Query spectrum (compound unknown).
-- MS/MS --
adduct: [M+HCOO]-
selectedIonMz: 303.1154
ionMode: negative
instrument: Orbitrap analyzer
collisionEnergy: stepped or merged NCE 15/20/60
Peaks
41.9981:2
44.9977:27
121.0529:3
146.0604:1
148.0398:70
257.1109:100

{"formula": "C12H16F2N2O2", "smiles": "Cc1ccc(NC(=O)C(C)N)cc1OCC(F)F"}
